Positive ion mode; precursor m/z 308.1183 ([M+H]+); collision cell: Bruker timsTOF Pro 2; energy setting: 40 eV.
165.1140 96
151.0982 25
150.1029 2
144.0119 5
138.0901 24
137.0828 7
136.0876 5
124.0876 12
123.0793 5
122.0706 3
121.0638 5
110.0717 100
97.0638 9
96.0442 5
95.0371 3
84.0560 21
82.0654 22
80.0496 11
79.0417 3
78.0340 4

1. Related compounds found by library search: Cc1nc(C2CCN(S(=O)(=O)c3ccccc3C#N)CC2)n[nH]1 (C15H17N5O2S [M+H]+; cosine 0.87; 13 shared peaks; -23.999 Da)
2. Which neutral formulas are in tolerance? C8H12F3N9O (-2.2 ppm), C13H17N5O2S (+2.4 ppm), C7H19F2N5O4S (-5.1 ppm), C16H19FNO2P (-8.9 ppm); 39 CHNOPSFCl formulas within 10 ppm
3. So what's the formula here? C13H17N5O2S
4. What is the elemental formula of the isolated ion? C13H18N5O2S+
5. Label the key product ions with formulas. 165.1140 C8H13N4+, 151.0982 C7H11N4+, 110.0717 C5H8N3+
6. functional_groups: sulfonamide, pyridine, piperidine
7. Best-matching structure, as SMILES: Cc1nc(C2CCN(S(=O)(=O)c3cccnc3)CC2)n[nH]1
